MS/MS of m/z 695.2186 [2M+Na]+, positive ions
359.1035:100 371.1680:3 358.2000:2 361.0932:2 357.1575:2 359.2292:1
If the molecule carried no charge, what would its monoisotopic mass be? 336.1144. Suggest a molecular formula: C16H20N2O4S. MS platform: Bruker timsTOF Pro 2. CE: 20 eV. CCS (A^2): 253.0.
